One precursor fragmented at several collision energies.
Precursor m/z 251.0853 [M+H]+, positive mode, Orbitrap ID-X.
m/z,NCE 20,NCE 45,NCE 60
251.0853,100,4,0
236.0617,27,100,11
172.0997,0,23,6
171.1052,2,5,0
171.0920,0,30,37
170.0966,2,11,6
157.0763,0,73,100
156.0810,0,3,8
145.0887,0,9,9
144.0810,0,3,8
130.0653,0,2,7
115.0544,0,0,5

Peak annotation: 236.0617 C11H12N2O2S+, 170.0966 C12H12N+. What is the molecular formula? C12H14N2O2S. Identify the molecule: Dansylamide. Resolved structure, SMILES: CN(C)c1cccc2c(S(N)(=O)=O)cccc12.
